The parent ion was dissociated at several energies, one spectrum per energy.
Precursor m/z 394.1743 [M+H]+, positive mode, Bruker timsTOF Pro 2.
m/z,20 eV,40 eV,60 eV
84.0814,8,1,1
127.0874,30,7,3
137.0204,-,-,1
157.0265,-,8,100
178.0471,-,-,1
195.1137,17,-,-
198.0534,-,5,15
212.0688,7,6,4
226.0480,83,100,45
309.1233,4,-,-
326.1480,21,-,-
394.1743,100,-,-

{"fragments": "326.1480 C16H19F3N3O+, 226.0480 C11H7F3NO+, 198.0534 C10H7F3N+, 195.1137 C10H15N2O2+, 127.0874 C6H11N2O+", "formula": "C20H22F3N3O2", "smiles": "Cn1c(C(=O)N2CCC(NC(=O)C3CC3)CC2)cc2cc(C(F)(F)F)ccc21"}
